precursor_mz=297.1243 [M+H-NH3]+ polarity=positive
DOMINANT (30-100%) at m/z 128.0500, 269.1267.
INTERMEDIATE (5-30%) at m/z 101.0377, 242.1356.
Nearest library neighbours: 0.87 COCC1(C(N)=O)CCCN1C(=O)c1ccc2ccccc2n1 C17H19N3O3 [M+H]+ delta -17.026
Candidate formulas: C11H25Cl2N5O (-0.1 ppm), C17H19N3O3 (+3.0 ppm), C15H16FN7 (-4.9 ppm), C12H25FNO5P (-6.0 ppm), C12H28ClN3S2 (+7.2 ppm); 35 CHNOPSFCl formulas within 10 ppm
Molecular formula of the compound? C17H19N3O3
Predicted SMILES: COCC1(C(N)=O)CCCN1C(=O)c1nccc2ccccc12
MS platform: Bruker timsTOF Pro 2
CE: 20/40/60 eV combined
CCS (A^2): 157.8
